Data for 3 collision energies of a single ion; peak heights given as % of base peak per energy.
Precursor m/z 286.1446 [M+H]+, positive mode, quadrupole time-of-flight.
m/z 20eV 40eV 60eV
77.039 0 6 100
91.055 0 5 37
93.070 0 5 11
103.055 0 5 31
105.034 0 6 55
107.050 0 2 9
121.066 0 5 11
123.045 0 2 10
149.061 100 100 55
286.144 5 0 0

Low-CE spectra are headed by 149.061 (C9H9O2+); high-CE spectra are headed by 77.039 (C6H5+).
{"formula": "C17H19NO3", "smiles": "OCc1cccc(CNCc2cccc3c2OCCO3)c1", "name": "[3-({[(2,3-dihydro-1,4-benzodioxin-5-yl)methyl]amino}methyl)phenyl]methanol"}
